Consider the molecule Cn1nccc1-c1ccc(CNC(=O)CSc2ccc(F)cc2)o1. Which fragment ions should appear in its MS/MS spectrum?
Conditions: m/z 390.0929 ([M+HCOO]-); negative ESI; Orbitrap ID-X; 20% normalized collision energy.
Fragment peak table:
41.998 (3, CNO-), 44.998 (53), 127.002 (52, C6H4FS-), 141.017 (3, C7H6FS-), 150.035 (6), 184.023 (11), 310.100 (8), 344.088 (100, C17H15FN3O2S-)
